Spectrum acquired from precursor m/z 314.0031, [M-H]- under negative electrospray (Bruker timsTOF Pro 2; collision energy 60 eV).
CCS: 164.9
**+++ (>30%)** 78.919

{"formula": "C12H14BrNO4", "smiles": "COc1cc(Br)ccc1C(=O)NCC(C)C(=O)O", "name": "3-[(4-bromo-2-methoxyphenyl)formamido]-2-methylpropanoic acid"}
